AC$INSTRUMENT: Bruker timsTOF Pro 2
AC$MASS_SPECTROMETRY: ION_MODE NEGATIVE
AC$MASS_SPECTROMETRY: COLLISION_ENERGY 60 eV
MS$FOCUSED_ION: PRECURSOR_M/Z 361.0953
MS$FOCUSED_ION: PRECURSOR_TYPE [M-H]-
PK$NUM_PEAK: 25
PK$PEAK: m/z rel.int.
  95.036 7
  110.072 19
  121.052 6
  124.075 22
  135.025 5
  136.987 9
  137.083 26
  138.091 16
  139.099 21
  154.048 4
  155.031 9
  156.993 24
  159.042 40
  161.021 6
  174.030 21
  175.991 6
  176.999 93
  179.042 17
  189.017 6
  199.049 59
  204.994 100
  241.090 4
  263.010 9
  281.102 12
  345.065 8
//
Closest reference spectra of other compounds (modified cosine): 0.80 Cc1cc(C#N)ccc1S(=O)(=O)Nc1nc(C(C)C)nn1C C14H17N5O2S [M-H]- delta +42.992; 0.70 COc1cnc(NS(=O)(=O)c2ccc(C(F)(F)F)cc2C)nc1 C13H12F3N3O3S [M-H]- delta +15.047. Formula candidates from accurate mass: C14H17F3N4O2S (+0.4 ppm), C11H18F4N4O3S (-2.8 ppm), C13H23N4O2PS2 (+7.1 ppm), C16H24ClFN2S2 (-7.7 ppm), C24H14N2O2 (-8.2 ppm); 116 CHNOPSFCl formulas within 10 ppm. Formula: C14H17F3N4O2S. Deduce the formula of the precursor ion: C14H16F3N4O2S-. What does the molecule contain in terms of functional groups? sulfonamide; benzene ring; trifluoromethyl. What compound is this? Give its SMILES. Cc1cc(C(F)(F)F)ccc1S(=O)(=O)Nc1nc(C(C)C)nn1C. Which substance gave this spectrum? 2-methyl-N-[1-methyl-3-(propan-2-yl)-1H-1,2,4-triazol-5-yl]-4-(trifluoromethyl)benzene-1-sulfonamide.
